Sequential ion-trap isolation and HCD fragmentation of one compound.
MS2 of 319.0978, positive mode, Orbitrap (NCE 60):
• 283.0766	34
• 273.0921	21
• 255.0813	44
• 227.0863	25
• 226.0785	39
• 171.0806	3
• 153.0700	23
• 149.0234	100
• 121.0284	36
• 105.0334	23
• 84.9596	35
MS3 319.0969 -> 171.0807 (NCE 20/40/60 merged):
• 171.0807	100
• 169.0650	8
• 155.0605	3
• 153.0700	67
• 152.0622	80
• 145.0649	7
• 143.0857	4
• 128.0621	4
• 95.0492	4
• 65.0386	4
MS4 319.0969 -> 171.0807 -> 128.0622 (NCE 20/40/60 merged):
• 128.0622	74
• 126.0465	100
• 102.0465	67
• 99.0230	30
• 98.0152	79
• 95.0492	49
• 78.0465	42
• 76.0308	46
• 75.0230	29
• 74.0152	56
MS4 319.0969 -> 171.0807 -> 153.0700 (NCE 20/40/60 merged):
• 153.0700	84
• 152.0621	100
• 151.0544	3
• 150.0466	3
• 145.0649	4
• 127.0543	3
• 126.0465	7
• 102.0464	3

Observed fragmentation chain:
C20H15O4+ -(C8H4O3)-> C12H11O+ -(C2H3O)-> C10H8+
C20H15O4+ -(C8H4O3)-> C12H11O+ -(H2O)-> C12H9+
Adduct	[M+H]+
Formula	C20H14O4
Class	Benzophenones
Smiles	O=C(O)c1ccccc1C(=O)c1ccc(O)c(-c2ccccc2)c1
Name	Fendizoic acid
